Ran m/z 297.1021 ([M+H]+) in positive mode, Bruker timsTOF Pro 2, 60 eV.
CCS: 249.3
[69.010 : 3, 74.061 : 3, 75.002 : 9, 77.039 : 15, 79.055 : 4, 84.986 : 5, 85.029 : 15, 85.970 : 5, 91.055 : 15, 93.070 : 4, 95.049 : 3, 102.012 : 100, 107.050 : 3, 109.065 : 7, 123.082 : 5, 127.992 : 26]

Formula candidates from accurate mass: C20H12N2O (-0.5 ppm), C12H16N4O3S (+1.7 ppm), C7H17ClN8OS (+4.6 ppm), C18H17O2P (-6.1 ppm), C11H19Cl2FN4 (-7.6 ppm); 42 CHNOPSFCl formulas within 10 ppm. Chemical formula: C12H16N4O3S. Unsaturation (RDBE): 7. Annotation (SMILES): CCc1ccc(C(COC)NC(=O)Nc2nncs2)o1.
